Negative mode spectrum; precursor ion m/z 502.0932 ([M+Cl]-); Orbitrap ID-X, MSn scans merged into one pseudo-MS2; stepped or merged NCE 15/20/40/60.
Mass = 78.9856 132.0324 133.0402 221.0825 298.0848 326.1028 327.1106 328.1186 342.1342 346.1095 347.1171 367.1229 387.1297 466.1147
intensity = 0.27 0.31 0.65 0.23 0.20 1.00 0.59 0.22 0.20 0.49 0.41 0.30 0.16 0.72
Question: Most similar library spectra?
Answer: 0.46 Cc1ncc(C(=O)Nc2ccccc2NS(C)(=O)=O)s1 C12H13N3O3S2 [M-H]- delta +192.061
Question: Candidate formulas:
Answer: C20H20F3N5O3S (-0.2 ppm), C14H21F3N9O2PS (+2.0 ppm), C24H22ClN3O5 (-2.1 ppm); 157 CHNOPSFCl formulas within 5 ppm
Question: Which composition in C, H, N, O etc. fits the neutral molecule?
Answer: C20H20F3N5O3S
Question: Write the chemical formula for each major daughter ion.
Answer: 466.1147 C20H19F3N5O3S-; 367.1229 C19H19N4O2S-; 78.9856 CH3O2S-
Question: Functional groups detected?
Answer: phenol; aniline nitrogen; sulfonamide; benzene ring; pyrimidine; trifluoromethyl
Question: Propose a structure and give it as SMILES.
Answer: n1c(Nc2ccc(O)cc2)ncc(C(F)(F)F)c1NCc1cccc(N(C)S(C)(=O)=O)c1
